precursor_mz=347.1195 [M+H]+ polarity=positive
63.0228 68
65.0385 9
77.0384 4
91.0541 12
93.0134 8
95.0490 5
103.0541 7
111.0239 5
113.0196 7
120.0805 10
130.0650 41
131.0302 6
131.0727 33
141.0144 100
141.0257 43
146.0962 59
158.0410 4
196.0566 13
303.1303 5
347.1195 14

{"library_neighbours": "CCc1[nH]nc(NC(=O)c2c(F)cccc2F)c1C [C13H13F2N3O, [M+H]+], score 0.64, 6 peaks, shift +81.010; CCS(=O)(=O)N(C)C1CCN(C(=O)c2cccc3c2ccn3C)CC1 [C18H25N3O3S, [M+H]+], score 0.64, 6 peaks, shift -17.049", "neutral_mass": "346.1129", "candidate_formulas": "C18H16F2N2O3 (-2.0 ppm), C18H19ClF4 (+3.1 ppm), C13H28ClO4PS (-3.5 ppm), C16H16ClFN6 (+3.8 ppm), C11H21F2N2O6P (+4.9 ppm); 47 CHNOPSFCl formulas within 5 ppm", "formula": "C18H16F2N2O3", "rdbe": "11", "groups": "amide; carbamate; benzene ring; aryl fluoride", "smiles": "Cc1ccc(N2CC(CNC(=O)c3c(F)cccc3F)OC2=O)cc1", "instrument": "Orbitrap ID-X, MSn scans merged into one pseudo-MS2", "collision_energy": "merged NCE 20/30/40/60"}
